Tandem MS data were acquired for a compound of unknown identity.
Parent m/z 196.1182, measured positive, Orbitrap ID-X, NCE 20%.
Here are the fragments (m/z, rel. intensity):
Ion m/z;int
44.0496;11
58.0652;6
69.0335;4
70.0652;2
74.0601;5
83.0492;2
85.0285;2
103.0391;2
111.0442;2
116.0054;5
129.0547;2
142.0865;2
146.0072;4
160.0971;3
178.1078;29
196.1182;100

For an [M+H]+ ion, the uncharged species has mass 196.1182 - 1.0073 = 195.1109 Da.
C7H17NO5 is the only composition matching at 5 ppm (delta +1.3 ppm, RDBE 0).
Main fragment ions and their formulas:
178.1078 C7H16NO4+, loss of water (H2O)
74.0601 C3H8NO+, loss of C4H10O4
69.0335 C4H5O+, loss of C3H13NO4
58.0652 C3H8N+, loss of C4H10O5
44.0496 C2H6N+, loss of C5H12O5
Chemical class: Carbohydrates and carbohydrate conjugates
These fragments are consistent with meglumine, C7H17NO5 (CNCC(O)C(O)C(O)C(O)CO).
